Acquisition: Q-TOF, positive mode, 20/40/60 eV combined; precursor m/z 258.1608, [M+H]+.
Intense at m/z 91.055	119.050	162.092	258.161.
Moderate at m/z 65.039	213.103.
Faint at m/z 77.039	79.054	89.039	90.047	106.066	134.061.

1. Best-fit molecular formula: C15H19N3O
2. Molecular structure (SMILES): CCNC(=O)c1cccc(Cn2nc(C)cc2C)c1
